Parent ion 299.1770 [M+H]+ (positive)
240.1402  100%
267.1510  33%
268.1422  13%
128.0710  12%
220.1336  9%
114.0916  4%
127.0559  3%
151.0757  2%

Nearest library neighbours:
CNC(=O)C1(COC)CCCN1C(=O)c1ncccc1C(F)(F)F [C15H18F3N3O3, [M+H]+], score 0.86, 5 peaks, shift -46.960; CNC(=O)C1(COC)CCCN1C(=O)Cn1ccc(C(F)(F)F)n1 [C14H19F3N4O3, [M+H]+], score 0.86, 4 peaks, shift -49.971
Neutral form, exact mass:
298.1693
Top-ranked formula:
C15H23FN2O3
Determine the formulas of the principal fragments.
267.1510 C14H20FN2O2+; 240.1402 C13H19FNO2+; 128.0710 C6H10NO2+
Loss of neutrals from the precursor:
CH4O (methanol) to 267.1510
Putative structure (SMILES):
CNC(=O)C1(COC)CCCN1C(=O)C(F)=C1CCCC1
Which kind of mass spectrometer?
Bruker timsTOF Pro 2
CE:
20 eV
CCS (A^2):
167.9
